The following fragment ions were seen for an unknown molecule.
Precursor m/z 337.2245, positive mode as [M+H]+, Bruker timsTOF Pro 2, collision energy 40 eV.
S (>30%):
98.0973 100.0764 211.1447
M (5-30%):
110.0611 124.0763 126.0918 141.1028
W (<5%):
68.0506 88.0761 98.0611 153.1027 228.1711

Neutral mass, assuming [M+H]+: 337.2245 - 1.0073 = 336.2172 Da.
Formula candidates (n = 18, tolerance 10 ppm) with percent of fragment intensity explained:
C10H28N10OS +1.2 ppm, 100%
C17H28N4O3 +3.2 ppm, 100%
C11H29N8O2P +6.3 ppm, 100%
Tie-break: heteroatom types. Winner C17H28N4O3 (+3.2 ppm, RDBE 6); runner-up C10H28N10OS needs more element kinds.
Can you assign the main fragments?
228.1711 C11H22N3O2+, loss of C6H7NO
211.1447 C11H19N2O2+, loss of C6H10N2O
141.1028 C7H13N2O+, loss of C10H16N2O2
126.0918 C7H12NO+, loss of C10H17N3O2
124.0763 C7H10NO+, loss of C10H19N3O2
110.0611 C6H8NO+, loss of C11H21N3O2
100.0764 C5H10NO+, loss of C12H19N3O2; methylene-morpholinium
98.0973 C6H12N+, loss of C11H17N3O3
Possible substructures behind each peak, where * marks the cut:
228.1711 *NC(=O)N1CCC(CN2CCOCC2)CC1
211.1447 *C(=O)N1CCC(CN2CCOCC2)CC1
124.0763 *CC1CCN(C(*)=O)CC1
110.0611 *Cc1c(C)noc1C
The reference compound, Cc1noc(C)c1CNC(=O)N1CCC(CN2CCOCC2)CC1, has the formula C17H28N4O3.
